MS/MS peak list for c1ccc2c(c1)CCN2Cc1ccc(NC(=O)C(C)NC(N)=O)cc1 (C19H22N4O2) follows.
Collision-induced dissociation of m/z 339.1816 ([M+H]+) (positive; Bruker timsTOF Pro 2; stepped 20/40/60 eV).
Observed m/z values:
132.0813 100
225.1394 46
106.0648 19
117.0601 5
339.1780 5
105.0711 4
118.0617 4
Collision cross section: 176.5
